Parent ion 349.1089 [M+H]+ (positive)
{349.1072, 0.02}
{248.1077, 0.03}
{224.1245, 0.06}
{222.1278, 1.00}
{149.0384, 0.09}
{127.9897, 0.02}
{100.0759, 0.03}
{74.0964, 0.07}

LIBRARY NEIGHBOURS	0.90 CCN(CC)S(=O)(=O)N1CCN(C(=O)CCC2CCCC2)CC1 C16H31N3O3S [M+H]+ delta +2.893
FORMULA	C13H21ClN4O3S
FRAGMENTS	222.1278 C8H20N3O2S+, 100.0759 C5H10NO+, 74.0964 C4H12N+
GROUPS	amide; sulfonamide; piperazine; aryl chloride
SMILES	Clc1c[nH]c(C(=O)N2CCN(S(=O)(=O)N(CC)CC)CC2)c1
NAME	4-(4-chloro-1H-pyrrole-2-carbonyl)-N,N-diethylpiperazine-1-sulfonamide
INSTRUMENT	Bruker timsTOF Pro 2
COLLISION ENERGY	20 eV
CCS	174.1
